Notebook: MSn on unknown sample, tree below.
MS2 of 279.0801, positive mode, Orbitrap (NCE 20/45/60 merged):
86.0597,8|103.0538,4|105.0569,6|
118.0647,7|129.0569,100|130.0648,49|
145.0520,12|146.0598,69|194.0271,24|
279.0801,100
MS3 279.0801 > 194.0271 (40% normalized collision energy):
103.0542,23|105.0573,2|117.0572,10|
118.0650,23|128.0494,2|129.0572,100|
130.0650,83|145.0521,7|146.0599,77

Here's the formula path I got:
C13H15N2O3S+ -(C4H7NO)-> C9H8NO2S+
1. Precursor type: [M+H]+
2. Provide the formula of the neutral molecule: C13H14N2O3S
3. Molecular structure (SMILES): C1COCCN1S(=O)(=O)c1cccc2cnccc12
